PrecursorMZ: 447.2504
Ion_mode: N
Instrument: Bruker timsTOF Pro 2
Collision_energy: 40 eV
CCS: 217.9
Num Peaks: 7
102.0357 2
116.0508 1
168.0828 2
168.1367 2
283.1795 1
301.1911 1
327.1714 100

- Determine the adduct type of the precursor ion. [M+HCOO]-
- Neutral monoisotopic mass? 402.2519
- Assign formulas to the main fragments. 327.1714 C19H23N2O3-
- Annotation, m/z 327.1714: C19H23N2O3-
- Going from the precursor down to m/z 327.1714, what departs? C5H12O3
- Deduce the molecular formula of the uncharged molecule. C23H34N2O4
- Rings/DBs: 8
- Annotated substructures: ester; amide; benzene ring; piperidine
- Any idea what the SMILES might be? C(C)(C)(C)OC(=O)C(NC(=O)C1CCN(C(=O)C(C)(C)C)CC1)c1ccccc1
